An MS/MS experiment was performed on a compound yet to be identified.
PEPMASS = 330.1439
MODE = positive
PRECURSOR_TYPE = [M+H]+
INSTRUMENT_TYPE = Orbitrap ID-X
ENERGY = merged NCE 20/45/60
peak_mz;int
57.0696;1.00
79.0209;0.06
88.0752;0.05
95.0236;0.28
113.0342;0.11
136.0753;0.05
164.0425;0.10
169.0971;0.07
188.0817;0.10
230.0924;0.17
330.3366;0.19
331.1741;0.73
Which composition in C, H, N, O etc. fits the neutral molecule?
C17H19N3O4
Identify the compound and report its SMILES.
CC(=O)c1ccc(NC(=O)c2ccn(C(=O)OCC(C)C)n2)cc1
